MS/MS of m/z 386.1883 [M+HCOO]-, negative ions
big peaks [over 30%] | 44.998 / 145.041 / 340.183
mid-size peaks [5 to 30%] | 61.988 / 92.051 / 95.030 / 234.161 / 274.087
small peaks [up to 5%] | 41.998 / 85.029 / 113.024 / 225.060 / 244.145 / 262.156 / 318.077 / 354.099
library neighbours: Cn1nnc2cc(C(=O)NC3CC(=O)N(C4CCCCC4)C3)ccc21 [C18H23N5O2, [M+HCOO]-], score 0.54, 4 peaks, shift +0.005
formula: C20H24FN3O
diagnostic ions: 41.998 = cyanate
groups: lactam; tertiary amine; aniline nitrogen; benzene ring; aryl fluoride
smiles: CCN(CC)CCN1C(=O)c2ccccc2NC1c1cccc(F)c1
instrument: Orbitrap ID-X, MSn scans merged into one pseudo-MS2
collision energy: NCE 15/20/40/60 merged
